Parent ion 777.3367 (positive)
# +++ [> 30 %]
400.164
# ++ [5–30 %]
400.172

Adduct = [2M+Na]+
Formula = C22H23N3O3
Fragments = 400.164 C22H23N3NaO3+
Instrument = Bruker timsTOF Pro 2
Collision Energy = 40 eV
